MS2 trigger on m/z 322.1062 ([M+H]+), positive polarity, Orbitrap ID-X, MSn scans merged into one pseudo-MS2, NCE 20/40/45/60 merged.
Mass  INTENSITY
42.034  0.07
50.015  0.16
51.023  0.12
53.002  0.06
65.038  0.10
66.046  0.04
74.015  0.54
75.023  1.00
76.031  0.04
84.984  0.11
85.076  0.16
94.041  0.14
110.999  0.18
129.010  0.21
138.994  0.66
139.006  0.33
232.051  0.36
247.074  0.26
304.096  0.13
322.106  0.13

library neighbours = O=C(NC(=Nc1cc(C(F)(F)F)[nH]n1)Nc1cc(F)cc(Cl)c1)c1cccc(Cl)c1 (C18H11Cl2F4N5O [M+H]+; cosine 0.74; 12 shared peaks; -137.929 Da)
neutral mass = 321.0993
candidate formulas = C9H21FNO8P (+0.1 ppm), C14H16ClN5O2 (-1.0 ppm), C12H12FN7O3 (+1.1 ppm), C11H19N3O6S (-1.7 ppm), C10H14F3N7S (+1.8 ppm); 33 CHNOPSFCl formulas within 5 ppm
formula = C14H16ClN5O2
neutral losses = H2O (water) to 304.096
smiles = COc1nc(CNC(=O)c2ccccc2Cl)nc(N(C)C)n1
